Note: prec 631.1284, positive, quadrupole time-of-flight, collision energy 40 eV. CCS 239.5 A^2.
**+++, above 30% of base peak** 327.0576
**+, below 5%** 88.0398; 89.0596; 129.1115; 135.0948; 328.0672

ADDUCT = [2M+Na]+
FORMULA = C12H14F2N2O3S
RDBE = 6
GROUPS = amide; sulfonamide; benzene ring; aryl fluoride
SMILES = CNS(=O)(=O)CC(=O)NC1CC1c1cccc(F)c1F
